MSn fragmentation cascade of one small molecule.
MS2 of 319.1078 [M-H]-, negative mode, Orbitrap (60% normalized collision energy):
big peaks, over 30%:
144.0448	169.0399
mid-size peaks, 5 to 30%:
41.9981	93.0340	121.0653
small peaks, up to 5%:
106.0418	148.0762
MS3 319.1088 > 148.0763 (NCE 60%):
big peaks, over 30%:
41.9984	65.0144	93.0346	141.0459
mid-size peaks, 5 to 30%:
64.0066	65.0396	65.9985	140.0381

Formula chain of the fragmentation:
C19H15N2O3- -(C10H5NO2)-> C9H10NO-
Best-fit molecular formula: C19H16N2O3. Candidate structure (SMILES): CC1Oc2ccccc2C1NC(=O)c1c[nH]c(=O)c2ccccc12.
